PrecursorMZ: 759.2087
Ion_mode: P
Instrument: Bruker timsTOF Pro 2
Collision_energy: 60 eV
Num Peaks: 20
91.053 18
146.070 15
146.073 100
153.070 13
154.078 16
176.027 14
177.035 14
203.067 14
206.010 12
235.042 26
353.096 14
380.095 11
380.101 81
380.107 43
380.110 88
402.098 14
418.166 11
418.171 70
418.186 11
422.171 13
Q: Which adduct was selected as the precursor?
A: [2M+H]+
Q: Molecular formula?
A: C20H17N3O3S
Q: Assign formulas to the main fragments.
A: 380.107 C20H18N3O3S+, 146.070 C8H8N3+, 91.053 C7H7+
Q: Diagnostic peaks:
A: 91.053 = benzyl/tropylium
Q: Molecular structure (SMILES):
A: C(C)c1cc2c(CSc3nncn3-c3ccccc3)cc(=O)oc2cc1O
